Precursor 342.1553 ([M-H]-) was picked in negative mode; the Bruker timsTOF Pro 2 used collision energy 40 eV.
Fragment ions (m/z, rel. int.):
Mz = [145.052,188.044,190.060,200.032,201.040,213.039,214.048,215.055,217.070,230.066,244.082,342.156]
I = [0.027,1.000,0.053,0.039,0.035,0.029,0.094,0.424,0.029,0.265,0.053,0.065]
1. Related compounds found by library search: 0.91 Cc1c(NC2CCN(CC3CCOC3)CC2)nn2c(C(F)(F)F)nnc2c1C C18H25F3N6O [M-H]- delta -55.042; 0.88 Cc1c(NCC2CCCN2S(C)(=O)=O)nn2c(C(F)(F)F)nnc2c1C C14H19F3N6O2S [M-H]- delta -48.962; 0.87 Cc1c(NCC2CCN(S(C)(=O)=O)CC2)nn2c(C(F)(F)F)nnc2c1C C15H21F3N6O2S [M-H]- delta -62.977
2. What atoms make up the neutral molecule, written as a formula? C15H20F3N5O
3. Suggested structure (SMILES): Cc1c(NCC2(O)CCCCC2)nn2c(C(F)(F)F)nnc2c1C
